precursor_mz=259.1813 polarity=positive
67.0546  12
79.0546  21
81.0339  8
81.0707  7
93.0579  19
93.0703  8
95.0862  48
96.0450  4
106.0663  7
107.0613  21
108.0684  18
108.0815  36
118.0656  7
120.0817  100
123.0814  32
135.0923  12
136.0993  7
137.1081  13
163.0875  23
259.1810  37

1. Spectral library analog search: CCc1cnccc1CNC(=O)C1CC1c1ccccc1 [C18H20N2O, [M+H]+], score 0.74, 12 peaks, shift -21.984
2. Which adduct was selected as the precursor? [M+H]+
3. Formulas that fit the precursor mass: C13H23FN2O2 (-1.3 ppm), C16H22N2O (+3.1 ppm), C14H27O2P (-3.3 ppm), C6H20F2N8O (+4.7 ppm), C9H19FN8 (+9.1 ppm); 8 CHNOPSFCl formulas within 10 ppm
4. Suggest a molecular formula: C16H22N2O
5. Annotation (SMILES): CCc1cnccc1CNC(=O)C1C2CCCCC21
6. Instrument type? Bruker timsTOF Pro 2
7. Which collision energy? 40 eV
8. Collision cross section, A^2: 171.9
